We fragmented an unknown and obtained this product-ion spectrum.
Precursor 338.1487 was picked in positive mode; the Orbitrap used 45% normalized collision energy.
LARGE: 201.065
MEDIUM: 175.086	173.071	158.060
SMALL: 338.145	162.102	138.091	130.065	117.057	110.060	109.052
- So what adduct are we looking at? [M+H]+
- Neutral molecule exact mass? 337.1426
- Fragment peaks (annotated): 201.065 C11H9N2O2+, 173.071 C10H9N2O+, 158.060 C10H8NO+
- m/z 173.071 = C10H9N2O+
- Elemental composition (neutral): C19H19N3O3
- From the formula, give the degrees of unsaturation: 12
- Which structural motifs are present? urea; benzene ring; pyridine; furan
- Annotation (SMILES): CCOc1ccccc1NC(=O)NCc1ccc(-c2ccco2)nc1
